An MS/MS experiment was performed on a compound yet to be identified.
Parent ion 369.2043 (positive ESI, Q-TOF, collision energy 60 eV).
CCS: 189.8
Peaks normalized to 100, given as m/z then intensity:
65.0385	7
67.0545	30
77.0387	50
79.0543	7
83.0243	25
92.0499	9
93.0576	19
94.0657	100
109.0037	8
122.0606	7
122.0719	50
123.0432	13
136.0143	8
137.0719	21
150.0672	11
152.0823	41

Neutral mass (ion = [M+H]+): 369.2043 - 1.0073 = 368.1970 Da.
We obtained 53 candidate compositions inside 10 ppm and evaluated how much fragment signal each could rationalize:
C16H25FN6O3 -0.5 ppm, 100%
C17H29N4O3P -1.9 ppm, 100%
C18H29ClN4O2 -2.4 ppm, 100%
C19H24N6O2 +2.6 ppm, 100%
C16H28N6O2S -6.6 ppm, 100%
Rather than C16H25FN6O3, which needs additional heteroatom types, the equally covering C19H24N6O2 is selected (+2.6 ppm, RDBE 11).
My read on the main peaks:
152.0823 C7H10N3O+, loss of C12H15N3O
122.0719 C6H8N3+, loss of C13H17N3O2
94.0657 C6H8N+, loss of C13H17N5O2
83.0243 C3H3N2O+, loss of C16H22N4O
67.0545 C5H7+, loss of C14H18N6O2
The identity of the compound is CCCc1nc(-c2noc(C3CCc4nnn(C5CCCC5)c4C3)n2)co1, formula C19H24N6O2.
